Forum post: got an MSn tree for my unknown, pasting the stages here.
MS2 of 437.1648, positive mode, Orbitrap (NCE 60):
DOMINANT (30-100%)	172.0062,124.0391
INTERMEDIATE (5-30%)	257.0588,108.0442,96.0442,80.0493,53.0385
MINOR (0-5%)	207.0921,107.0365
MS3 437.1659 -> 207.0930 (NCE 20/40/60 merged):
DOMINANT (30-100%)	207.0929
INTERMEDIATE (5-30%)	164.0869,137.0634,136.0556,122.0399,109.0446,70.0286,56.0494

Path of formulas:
C20H26FN4O4S+ -(C9H14N2O3S)-> C11H12FN2O+
Name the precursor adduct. [M+H]+
Suggest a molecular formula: C20H25FN4O4S
Which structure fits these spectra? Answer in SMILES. Cn1cc(S(=O)(=O)N2CCOCC2)cc1C(=O)N1CCN(c2ccc(F)cc2)CC1
What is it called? 4-({5-[4-(4-FLUOROPHENYL)PIPERAZINE-1-CARBONYL]-1-METHYL-1H-PYRROL-3-YL}SULFONYL)MORPHOLINE
